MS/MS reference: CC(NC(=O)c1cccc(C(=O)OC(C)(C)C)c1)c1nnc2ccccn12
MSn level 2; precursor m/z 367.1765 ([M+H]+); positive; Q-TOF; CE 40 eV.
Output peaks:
93.045 (81), 120.056 (475, C6H6N3+), 146.072 (999, C8H8N3+), 149.024 (292, C8H5O3+), 174.056 (23, C10H8NO2+), 311.115 (53, C16H15N4O3+)
Ion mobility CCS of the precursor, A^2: 202.0
